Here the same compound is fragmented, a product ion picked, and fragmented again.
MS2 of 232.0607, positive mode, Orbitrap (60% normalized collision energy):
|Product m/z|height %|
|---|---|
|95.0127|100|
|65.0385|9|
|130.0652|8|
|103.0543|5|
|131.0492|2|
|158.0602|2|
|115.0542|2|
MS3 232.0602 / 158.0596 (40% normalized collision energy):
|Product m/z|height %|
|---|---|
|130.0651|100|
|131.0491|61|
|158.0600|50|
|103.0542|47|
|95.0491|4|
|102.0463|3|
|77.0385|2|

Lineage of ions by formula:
C12H10NO4+, minus C2H2O3 gives C10H8NO+
Precursor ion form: [M+H]+. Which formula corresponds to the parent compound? C12H9NO4. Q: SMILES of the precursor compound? O=C(O)c1cccc(NC(=O)c2ccco2)c1. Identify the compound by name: 3-(furan-2-amido)benzoic acid.
